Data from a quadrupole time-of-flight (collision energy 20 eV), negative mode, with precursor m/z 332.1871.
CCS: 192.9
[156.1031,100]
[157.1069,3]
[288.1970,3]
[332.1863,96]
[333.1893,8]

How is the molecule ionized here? [M-H]-. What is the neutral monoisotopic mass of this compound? 333.1940. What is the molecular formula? C19H27NO4. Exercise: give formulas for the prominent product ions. 156.1031 C8H14NO2-. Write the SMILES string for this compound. COc1ccc(CCCC(=O)N2CCCCC2CCC(=O)O)cc1.
